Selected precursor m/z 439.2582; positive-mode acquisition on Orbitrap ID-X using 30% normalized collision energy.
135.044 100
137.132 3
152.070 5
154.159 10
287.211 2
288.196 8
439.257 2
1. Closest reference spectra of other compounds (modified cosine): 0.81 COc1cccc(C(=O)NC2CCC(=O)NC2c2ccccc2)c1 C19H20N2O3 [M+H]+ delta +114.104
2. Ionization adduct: [M+H]+
3. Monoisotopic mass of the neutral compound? 438.2519
4. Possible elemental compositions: C22H38F3O3P (-0.3 ppm), C27H35FN2S (+1.0 ppm), C20H43N2O2PS2 (+1.3 ppm), C26H34N2O4 (-2.1 ppm); 43 CHNOPSFCl formulas within 5 ppm
5. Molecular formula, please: C26H34N2O4
6. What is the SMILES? COc1ccc(C(=O)NCC2(C)CC(NC(=O)c3ccc(OC)cc3)CC(C)(C)C2)cc1
